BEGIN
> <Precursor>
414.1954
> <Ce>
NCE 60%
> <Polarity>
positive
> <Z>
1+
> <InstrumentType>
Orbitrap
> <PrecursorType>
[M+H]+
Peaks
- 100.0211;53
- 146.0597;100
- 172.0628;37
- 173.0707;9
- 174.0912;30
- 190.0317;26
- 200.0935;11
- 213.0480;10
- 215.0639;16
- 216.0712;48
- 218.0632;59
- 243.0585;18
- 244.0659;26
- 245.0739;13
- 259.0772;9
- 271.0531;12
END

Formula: C21H27N5O2S
Smiles: c1cc(OCC)ccc1-n1nnc(-c2nc(C)c(C(=O)NCCC(C)C)s2)c1C
